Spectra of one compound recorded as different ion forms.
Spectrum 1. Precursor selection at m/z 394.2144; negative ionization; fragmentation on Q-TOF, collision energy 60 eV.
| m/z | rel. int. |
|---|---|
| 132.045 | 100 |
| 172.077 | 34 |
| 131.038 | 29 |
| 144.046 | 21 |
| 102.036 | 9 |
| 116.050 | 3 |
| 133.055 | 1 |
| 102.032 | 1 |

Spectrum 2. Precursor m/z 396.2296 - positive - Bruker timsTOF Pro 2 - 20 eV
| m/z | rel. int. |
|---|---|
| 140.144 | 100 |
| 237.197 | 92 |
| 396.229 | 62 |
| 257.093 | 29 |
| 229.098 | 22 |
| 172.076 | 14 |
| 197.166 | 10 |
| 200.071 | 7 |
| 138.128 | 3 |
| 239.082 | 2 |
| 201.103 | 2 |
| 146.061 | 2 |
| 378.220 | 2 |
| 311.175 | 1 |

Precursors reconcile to 395.2217 from 394.2144 as [M-H]-, 395.2223 from 396.2296 as [M+H]+.
Formula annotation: C23H29N3O3. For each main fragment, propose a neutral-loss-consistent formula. from the [M+H]+ precursor, 257.093 C14H13N2O3+, 229.098 C13H13N2O2+, 197.166 C11H21N2O+, 172.076 C11H10NO+, 140.144 C9H18N+. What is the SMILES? CC1CCN(C(=O)CNC(=O)C2c3ccccc3C(=O)N2C2CC2)CC12CCC2.
